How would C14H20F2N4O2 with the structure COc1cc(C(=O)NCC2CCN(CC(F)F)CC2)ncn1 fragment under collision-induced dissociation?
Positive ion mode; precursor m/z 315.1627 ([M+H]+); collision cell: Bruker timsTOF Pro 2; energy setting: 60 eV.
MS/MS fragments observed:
pk 74.040 0.11 <C3H5FN+>; pk 79.055 0.07 <C6H7+>; pk 82.029 0.12 <C4H4NO+>; pk 82.065 0.27 <C5H8N+>; pk 92.031 0.32 <C3H4F2N+>
pk 94.047 0.50 <C3H6F2N+>; pk 108.063 0.95 <C4H8F2N+>; pk 109.040 0.25 <C5H5N2O+>; pk 120.063 0.30 <C5H8F2N+>; pk 132.063 0.09 <C6H8F2N+>
pk 133.071 0.08; pk 134.078 0.37 <C6H10F2N+>; pk 137.035 0.06 <C6H5N2O2+>; pk 160.094 0.08 <C8H12F2N+>; pk 162.110 1.00 <C8H14F2N+>
CCS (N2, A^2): 170.6
